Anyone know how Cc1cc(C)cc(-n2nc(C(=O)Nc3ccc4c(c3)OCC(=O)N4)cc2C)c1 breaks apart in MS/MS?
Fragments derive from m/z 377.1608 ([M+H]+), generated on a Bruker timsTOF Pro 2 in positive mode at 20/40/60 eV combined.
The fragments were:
377.1617|5%, 213.1032|100%, 170.0846|13%, 169.0771|10%, 155.0610|3%
